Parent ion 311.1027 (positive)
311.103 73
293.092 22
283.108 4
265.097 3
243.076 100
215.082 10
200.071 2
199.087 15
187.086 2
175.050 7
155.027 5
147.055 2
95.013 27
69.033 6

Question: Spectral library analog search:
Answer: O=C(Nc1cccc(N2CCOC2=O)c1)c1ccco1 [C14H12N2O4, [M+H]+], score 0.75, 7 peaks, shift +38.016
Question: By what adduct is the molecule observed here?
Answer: [M+H]+
Question: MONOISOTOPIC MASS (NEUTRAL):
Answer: 310.0954
Question: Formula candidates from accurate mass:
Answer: C17H14N2O4 (+0.2 ppm), C17H20ClFS (-1.3 ppm), C10H14N8O2S (-2.0 ppm), C12H17F3N2O2S (-2.8 ppm), C14H15FN2O5 (-3.5 ppm); 28 CHNOPSFCl formulas within 5 ppm
Question: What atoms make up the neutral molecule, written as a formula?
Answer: C17H14N2O4
Question: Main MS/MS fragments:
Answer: 293.092 C17H13N2O3+, 243.076 C13H11N2O3+, 95.013 C5H3O2+
Question: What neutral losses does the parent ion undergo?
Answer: H2O (water) to 293.092
Question: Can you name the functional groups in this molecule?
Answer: amide; benzene ring; furan
Question: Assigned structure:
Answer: N(C(=O)c1ccco1)c1ccc(C)c(NC(=O)c2ccco2)c1
Question: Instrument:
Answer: Orbitrap ID-X
Question: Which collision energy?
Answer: NCE 20
